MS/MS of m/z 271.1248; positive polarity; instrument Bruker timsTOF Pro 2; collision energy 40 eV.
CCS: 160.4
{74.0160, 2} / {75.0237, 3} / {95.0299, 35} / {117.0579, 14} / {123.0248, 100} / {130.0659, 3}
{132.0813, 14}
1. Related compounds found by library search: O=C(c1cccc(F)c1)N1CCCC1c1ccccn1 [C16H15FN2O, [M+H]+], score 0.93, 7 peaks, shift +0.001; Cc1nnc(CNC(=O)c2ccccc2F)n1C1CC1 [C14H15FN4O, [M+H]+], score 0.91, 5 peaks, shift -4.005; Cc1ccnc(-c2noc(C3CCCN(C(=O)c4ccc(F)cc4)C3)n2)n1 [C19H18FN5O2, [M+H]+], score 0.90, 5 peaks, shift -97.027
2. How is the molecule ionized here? [M+H]+
3. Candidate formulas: C16H15FN2O (+2.5 ppm), C6H16F2N8S (-4.2 ppm), C15H20ClFO (-4.2 ppm), C9H12F2N8 (+8.2 ppm); 24 CHNOPSFCl formulas within 10 ppm
4. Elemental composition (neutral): C16H15FN2O
5. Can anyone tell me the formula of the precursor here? C16H16FN2O+
6. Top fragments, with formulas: 132.0813 C9H10N+, 123.0248 C7H4FO+, 95.0299 C6H4F+
7. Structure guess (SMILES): O=C(c1ccc(F)cc1)N1CCCC1c1ccccn1
